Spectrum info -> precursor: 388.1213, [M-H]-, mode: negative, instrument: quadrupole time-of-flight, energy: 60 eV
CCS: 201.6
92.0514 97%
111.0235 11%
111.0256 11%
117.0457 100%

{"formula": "C21H16FN5O2", "precursor_ion": "C21H15FN5O2-", "groups": "amide; benzene ring; pyridine; aryl fluoride", "smiles": "n1(-c2ccccc2)ncc(C(=O)NCc2cccnc2Oc2cccc(F)c2)n1"}
